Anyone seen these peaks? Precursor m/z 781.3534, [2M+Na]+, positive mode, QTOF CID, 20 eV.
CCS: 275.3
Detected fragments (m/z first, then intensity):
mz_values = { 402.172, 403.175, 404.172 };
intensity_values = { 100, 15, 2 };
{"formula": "C20H29NO4S", "precursor_ion": "C40H58N2NaO8S2+", "rdbe": "7"}
